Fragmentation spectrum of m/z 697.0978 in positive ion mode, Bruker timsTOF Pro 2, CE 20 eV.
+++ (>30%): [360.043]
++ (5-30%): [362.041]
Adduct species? [2M+Na]+. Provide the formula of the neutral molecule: C16H16ClNO3S.
